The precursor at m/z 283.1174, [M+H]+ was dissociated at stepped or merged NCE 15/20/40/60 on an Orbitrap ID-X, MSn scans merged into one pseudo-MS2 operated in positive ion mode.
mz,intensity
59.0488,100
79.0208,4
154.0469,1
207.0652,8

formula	C14H18O6
fragments	207.0652 C11H11O4+; 59.0488 C3H7O+
smiles	COCCOC(=O)c1ccccc1C(=O)OCCOC
name	BIS(2-METHOXYETHYL) PHTHALATE
reported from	Lonicera japonica
